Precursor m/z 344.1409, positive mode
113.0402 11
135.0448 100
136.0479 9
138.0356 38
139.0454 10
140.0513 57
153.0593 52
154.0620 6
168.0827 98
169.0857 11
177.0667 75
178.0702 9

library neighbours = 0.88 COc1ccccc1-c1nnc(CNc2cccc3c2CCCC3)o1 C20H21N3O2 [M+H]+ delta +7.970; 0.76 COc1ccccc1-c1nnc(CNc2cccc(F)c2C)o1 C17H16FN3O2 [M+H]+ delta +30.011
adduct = [M+H]+
neutral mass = 343.1332
formula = C18H18FN3O3
fragments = 168.0827 C9H11FNO+; 153.0593 C8H8FNO+; 140.0513 C7H7FNO+; 138.0356 C7H5FNO+; 113.0402 C6H6FO+
groups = methoxy, aniline nitrogen, benzene ring, aryl fluoride
name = 2-ethoxy-4-fluoro-N-{[5-(2-methoxyphenyl)-1,3,4-oxadiazol-2-yl]methyl}aniline
smiles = CCOc1cc(F)ccc1NCc1nnc(-c2ccccc2OC)o1
instrument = Bruker timsTOF Pro 2
collision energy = 40 eV
ccs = 179.2
